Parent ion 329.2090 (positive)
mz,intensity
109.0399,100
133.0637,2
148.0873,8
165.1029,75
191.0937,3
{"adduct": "[M+H]+", "formula": "C17H24N6O", "fragments": "165.1029 C9H13N2O+; 148.0873 C8H10N3+; 109.0399 C5H5N2O+", "groups": "amide, pyrrolidine, pyrazole", "name": "6-{1-[5-methyl-1-(2-methylpropyl)-1H-pyrazole-4-carbonyl]pyrrolidin-2-yl}pyridazin-3-amine", "smiles": "Cc1c(C(=O)N2CCCC2c2ccc(N)nn2)cnn1CC(C)C", "instrument": "Bruker timsTOF Pro 2", "collision_energy": "40 eV", "ccs": "184.6"}
